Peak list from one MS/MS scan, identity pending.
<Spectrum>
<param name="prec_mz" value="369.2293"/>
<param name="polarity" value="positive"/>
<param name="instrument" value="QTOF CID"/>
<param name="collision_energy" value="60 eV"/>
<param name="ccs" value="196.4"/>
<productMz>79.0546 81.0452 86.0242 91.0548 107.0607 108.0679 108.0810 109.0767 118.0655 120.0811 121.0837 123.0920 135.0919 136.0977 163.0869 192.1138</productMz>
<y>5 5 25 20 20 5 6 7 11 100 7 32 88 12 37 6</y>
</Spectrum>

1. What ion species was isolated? [M+H]+
2. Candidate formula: C21H28N4O2
3. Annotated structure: CCCN(CC(=O)Nc1ccccc1C)C(=O)Cn1cnc2c1CCCC2
